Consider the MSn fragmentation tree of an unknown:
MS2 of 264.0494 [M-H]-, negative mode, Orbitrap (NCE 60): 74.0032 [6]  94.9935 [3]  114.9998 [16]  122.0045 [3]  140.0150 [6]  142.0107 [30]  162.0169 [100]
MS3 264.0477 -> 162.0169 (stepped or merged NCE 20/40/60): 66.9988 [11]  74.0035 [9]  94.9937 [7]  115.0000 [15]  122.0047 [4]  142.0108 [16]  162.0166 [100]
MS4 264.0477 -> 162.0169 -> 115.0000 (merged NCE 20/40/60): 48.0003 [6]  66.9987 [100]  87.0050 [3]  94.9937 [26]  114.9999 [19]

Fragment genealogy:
C10H9F3NO4- -(C4H6O3)-> C6H3F3NO- -(CH2FN)-> C5HF2O-
State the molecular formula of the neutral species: C10H10F3NO4. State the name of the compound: 2-hydroxy-2-methyl-3-[2-oxo-5-(trifluoromethyl)-1,2-dihydropyridin-1-yl]propanoic acid. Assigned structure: CC(O)(Cn1cc(C(F)(F)F)ccc1=O)C(=O)O.
